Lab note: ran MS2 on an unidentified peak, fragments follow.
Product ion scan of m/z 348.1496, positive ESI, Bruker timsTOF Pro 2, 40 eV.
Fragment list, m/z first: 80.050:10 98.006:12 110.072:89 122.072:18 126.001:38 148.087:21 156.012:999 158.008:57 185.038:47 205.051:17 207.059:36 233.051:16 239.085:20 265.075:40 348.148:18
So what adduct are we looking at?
[M+H]+
What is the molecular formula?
C16H21N5O2S
SMILES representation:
COCc1nc(C(=O)N2CCC(Nc3ccc(C)nn3)CC2)cs1
